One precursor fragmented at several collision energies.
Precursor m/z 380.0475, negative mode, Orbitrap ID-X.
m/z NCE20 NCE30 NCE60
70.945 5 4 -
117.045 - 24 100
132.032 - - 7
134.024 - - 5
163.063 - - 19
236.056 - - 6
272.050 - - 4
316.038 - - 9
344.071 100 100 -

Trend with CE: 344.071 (C16H14N3O4S-) dominant early, 117.045 (C7H5N2-) dominant late.
1. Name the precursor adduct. [M+Cl]-
2. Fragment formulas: 344.071 C16H14N3O4S-, 117.045 C7H5N2-
3. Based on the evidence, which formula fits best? C16H15N3O4S
4. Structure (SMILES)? CCOC(=O)c1ccc(NS(=O)(=O)c2c[nH]c3ncccc23)cc1
